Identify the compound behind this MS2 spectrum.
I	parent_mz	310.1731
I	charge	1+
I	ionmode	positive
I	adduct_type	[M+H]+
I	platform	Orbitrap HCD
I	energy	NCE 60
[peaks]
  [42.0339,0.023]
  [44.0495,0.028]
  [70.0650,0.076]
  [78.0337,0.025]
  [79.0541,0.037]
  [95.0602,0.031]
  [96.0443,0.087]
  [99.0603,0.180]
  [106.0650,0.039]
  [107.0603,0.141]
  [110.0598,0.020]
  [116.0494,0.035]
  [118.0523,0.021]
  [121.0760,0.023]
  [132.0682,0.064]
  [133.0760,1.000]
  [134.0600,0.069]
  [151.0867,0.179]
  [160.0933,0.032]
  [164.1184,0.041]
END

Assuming [M+H]+, what neutral mass results? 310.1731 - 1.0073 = 309.1658 Da.
A 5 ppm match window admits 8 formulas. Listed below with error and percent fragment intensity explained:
C11H19N9O2 -1.1 ppm, 90%
C16H21F2N3O +1.8 ppm, 100%
C13H22F3N3O2 -1.9 ppm, 24%
Peak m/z 99.0603 is consistent with C6H8F+, a subformula of C16H21F2N3O but not of C11H19N9O2.
Most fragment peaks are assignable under C16H21F2N3O, so it is kept (+1.8 ppm, RDBE 7).
What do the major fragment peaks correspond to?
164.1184 C9H14N3+, loss of C7H8F2O
151.0867 C8H11N2O+, loss of C8H11F2N
134.0600 C8H8NO+, loss of C8H14F2N2
133.0760 C8H9N2+, loss of C8H13F2NO
132.0682 C8H8N2+, loss of C8H14F2NO
107.0603 C6H7N2+, loss of C10H15F2NO
99.0603 C6H8F+, loss of C10H14FN3O
96.0443 C5H6NO+, loss of C11H16F2N2
70.0650 C4H8N+, loss of C12H14F2N2O
Observed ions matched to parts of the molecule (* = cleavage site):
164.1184 *N(C)C1CN(c2ccccn2)C1
133.0760 *C1CN(c2ccccn2)C1
132.0682 *C1CN(c2ccccn2)C1
Match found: C16H21F2N3O / C1(F)(F)CCC(C(=O)N(C)C2CN(c3ccccn3)C2)CC1
